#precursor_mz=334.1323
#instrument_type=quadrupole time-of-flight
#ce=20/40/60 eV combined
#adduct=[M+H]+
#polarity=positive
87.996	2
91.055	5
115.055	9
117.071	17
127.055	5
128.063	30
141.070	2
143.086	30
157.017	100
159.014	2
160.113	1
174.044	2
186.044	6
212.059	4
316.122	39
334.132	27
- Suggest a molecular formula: C17H20ClN3O2
- Canonical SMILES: Cc1c(Cl)c(C(=O)NCC2CCC(c3ccccc3)O2)nn1C
